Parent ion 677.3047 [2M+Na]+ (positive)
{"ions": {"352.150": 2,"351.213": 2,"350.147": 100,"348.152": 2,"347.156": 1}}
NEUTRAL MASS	327.1583
FORMULA	C18H21N3O3
INSTRUMENT	Bruker timsTOF Pro 2
COLLISION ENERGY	20 eV
CCS	263.4
